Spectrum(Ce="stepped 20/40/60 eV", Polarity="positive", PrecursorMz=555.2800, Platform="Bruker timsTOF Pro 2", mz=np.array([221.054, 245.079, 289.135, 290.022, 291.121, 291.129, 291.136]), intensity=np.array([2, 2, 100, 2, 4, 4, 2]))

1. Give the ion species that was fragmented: [2M+Na]+
2. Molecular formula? C14H22N2OS
3. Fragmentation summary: 289.135 C14H22N2NaOS+
